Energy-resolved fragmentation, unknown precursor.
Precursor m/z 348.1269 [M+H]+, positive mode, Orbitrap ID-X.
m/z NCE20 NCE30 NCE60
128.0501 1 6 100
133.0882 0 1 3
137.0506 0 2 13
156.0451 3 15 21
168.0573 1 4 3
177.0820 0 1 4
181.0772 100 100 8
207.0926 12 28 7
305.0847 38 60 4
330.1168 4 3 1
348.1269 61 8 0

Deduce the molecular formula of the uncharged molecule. C18H19ClFN3O. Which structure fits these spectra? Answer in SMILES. Cc1cc(C(=O)N2CCN(c3cc(Cl)ccc3C)CC2)ncc1F.
